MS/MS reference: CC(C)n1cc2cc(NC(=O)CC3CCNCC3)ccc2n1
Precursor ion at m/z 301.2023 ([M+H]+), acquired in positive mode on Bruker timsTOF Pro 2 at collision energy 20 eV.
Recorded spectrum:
low abundance [below 5%]: 134.0718 [C7H8N3+] / 284.1764 [C17H22N3O+]
less abundant [5-30%]: 82.0660 [C5H8N+]
abundant [above 30% of base peak]: 126.0923 [C7H12NO+] / 176.1193 [C10H14N3+] / 301.2029 [C17H25N4O+]
